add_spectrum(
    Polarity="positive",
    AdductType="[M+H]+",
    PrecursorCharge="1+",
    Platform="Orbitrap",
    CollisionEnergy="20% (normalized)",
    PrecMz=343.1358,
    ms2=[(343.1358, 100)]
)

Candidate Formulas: C18H24F2S2 (-0.7 ppm), C12H18N6O6 (-0.8 ppm), C18H16F2N4O (-2.0 ppm), C13H14N10O2 (-4.7 ppm), C11H21F2N4O4P (+4.9 ppm); 33 CHNOPSFCl formulas within 5 ppm
Formula: C18H16F2N4O
Precursor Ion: C18H17F2N4O+
Groups: benzene ring; pyridine; piperidine; pyrimidine; aryl fluoride
Smiles: N1(c2nccc3c(=O)[nH]cnc23)CCC(c2ccc(F)c(F)c2)CC1
